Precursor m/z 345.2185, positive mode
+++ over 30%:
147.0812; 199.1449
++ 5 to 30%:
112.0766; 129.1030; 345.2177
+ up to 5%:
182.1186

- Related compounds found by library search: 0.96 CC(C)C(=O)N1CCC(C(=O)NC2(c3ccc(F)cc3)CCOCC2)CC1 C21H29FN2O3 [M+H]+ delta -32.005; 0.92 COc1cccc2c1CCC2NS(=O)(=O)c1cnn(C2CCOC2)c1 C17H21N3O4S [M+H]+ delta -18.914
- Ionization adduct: [M+H]+
- Candidate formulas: C10H29FN8O2S (-1.7 ppm), C20H28N2O3 (+3.6 ppm), C18H25FN6 (-3.6 ppm), C18H30F2N2S (+4.2 ppm), C15H29ClN6O (+6.1 ppm); 26 CHNOPSFCl formulas within 10 ppm
- Assigned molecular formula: C20H28N2O3
- Ion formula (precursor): C20H29N2O3+
- Write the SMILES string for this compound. COc1cccc2c1CCC2NC(=O)C1CCN(C(=O)C(C)C)CC1
- Instrument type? Bruker timsTOF Pro 2
- CE: 20 eV
- Collision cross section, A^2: 187.3
